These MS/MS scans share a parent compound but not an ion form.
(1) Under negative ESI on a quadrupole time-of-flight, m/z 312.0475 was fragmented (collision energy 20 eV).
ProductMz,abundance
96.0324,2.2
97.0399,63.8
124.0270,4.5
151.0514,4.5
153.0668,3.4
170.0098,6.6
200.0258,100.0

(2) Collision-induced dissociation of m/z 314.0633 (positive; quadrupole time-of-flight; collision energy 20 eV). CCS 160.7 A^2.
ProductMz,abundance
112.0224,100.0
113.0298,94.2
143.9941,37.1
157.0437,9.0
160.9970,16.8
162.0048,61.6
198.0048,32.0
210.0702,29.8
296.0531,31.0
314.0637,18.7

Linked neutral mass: 313.0548 from 312.0475 as [M-H]-, 313.0560 from 314.0633 as [M+H]+
Empirical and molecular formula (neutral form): C12H15N3O3S2
Which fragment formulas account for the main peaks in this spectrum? from the [M-H]- precursor, 200.0258 C7H8N2O3S-; 170.0098 C7H8NS2-; 153.0668 C7H9N2O2-; 151.0514 C7H7N2O2-; 97.0399 C4H5N2O-
Proposed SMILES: Cc1cc(NC(=O)C(C)S(=O)Cc2csc(C)n2)on1
